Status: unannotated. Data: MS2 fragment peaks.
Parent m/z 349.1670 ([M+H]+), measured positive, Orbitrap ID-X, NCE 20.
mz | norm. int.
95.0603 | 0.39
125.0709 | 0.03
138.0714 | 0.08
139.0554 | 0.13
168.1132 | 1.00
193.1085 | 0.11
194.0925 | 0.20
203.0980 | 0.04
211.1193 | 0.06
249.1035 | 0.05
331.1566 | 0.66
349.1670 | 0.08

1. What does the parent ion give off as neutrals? H2O (water) to 331.1566
2. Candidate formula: C17H21FN4O3
3. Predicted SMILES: n1(C)cc(C2CN(C(=O)NCc3ccc(CO)c(F)c3)CCO2)cn1
